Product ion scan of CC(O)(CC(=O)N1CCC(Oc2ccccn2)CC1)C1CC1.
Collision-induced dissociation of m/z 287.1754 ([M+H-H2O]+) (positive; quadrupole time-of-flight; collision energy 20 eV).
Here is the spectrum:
#,mz,relative abundance,annotation
1,79.055,3,C6H7+
2,81.071,14,C6H9+
3,82.066,5,C5H8N+
4,84.082,26,C5H10N+
5,96.045,13,C5H6NO+
6,109.065,73,C7H9O+
7,110.062,25,C6H8NO+
8,121.066,5,C8H9O+
9,122.097,5,C8H12N+
10,150.092,22,C9H12NO+
11,164.144,3,C11H18N+
12,176.108,5,C11H14NO+
13,192.139,100,C12H18NO+
14,204.102,14,C12H14NO2+
15,205.099,6,C11H13N2O2+
16,287.176,29,C17H23N2O2+
CCS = 166.2
